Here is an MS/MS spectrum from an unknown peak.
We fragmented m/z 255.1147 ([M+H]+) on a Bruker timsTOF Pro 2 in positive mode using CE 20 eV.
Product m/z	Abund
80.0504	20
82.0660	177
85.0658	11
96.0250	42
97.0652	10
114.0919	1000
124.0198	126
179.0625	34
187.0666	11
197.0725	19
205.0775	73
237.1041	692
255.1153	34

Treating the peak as [M+H]+ leaves a neutral of 255.1147 - 1.0073 = 254.1074 Da.
There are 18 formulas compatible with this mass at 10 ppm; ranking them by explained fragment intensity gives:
C12H15FN2O3 +3.0 ppm, 96%
C6H16FN6O2P +7.0 ppm, 92%
C15H14N2O2 +7.5 ppm, 89%
C7H16ClFN6O +6.3 ppm, 88%
We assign C12H15FN2O3, which fits the MS/MS peaks best (+3.0 ppm; RDBE = 6).
Reading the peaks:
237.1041 C12H14FN2O2+, loss of water (H2O)
205.0775 C11H10FN2O+, loss of CH6O2
179.0625 C9H8FN2O+, loss of C3H8O2
124.0198 C6H3FNO+, loss of C6H13NO2
114.0919 C6H12NO+, loss of C6H4FNO2
96.0250 C5H3FN+, loss of C7H13NO3
82.0660 C5H8N+, loss of C7H8FNO3
Here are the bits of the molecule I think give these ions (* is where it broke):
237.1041 *CC1CC(OC)CN1C(=O)c1ccc(F)cn1
205.0775 *CC1CC(*)CN1C(=O)c1ccc(F)cn1
124.0198 *C(=O)c1ccc(F)cn1
114.0919 *CC1CC(OC)CN1*
Confirmed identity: [(2S,4S)-1-(5-fluoropyridine-2-carbonyl)-4-methoxypyrrolidin-2-yl]methanol, C12H15FN2O3, COC1CC(CO)N(C(=O)c2ccc(F)cn2)C1
No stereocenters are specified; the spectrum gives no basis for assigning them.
